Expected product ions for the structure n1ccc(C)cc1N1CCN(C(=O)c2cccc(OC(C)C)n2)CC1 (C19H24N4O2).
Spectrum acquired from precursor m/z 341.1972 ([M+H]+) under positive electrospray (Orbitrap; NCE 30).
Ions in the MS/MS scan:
dominant [30-100%]: 165.0658 299.1502
intermediate [5-30%]: 135.0916 171.0554 213.0658 256.1078
minor [0-5%]: 140.0340 178.1339 191.0812 281.1400
